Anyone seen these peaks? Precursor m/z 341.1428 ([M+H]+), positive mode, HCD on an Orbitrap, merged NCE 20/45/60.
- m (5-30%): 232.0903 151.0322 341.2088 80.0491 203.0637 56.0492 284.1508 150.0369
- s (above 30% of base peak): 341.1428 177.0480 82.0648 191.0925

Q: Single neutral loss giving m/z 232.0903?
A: C6H7NO
Q: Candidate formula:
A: C18H20N4OS
Q: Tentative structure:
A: c1ccc2sc(N3CCN(Cc4cc(C5CC5)on4)CC3)nc2c1
